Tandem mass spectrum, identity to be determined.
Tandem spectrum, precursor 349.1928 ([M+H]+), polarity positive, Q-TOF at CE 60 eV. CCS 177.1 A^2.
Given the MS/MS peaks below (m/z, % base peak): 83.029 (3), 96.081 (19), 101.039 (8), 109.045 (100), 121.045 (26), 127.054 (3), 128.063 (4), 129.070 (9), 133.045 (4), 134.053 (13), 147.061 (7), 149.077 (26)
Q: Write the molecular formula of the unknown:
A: C19H25FN2O3
Q: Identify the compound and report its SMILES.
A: CNC(=O)CC1(O)CCCN(C(=O)C2(c3cccc(F)c3)CCC2)C1
